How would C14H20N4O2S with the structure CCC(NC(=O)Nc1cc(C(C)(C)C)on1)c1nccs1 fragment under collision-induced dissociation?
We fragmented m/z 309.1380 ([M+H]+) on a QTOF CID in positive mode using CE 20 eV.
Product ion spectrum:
>30%	126.0375 [C6H8NS+] / 143.0643 [C6H11N2S+] / 167.0819 [C8H11N2O2+]
5-30%	141.1028 [C7H13N2O+] / 309.1392 [C14H21N4O2S+]
<5%	169.0435 [C7H9N2OS+] / 184.1086 [C8H14N3O2+]
